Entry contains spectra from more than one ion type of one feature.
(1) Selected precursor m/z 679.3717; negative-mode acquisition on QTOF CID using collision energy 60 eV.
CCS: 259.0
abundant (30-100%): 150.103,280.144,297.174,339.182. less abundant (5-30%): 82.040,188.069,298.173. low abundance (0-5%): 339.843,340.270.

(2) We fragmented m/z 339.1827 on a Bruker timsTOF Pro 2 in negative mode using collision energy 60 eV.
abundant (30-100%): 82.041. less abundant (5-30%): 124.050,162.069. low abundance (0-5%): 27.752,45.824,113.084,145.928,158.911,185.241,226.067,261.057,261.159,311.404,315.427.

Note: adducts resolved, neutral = 340.1895 from 679.3717 as [2M-H]-, 340.1900 from 339.1827 as [M-H]-.
Q: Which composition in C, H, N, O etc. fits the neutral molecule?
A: C19H24N4O2
Q: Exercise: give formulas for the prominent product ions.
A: from the [2M-H]- precursor, 339.182 C19H23N4O2-; 297.174 C17H21N4O-; 280.144 C17H18N3O-; 150.103 C8H12N3-; 82.040 C3H4N3-
Q: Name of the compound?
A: N-(1-cyclopentyl-1H-pyrazol-5-yl)-3-acetamido-3-phenylpropanamide
Q: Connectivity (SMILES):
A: CC(=O)NC(CC(=O)Nc1ccnn1C1CCCC1)c1ccccc1
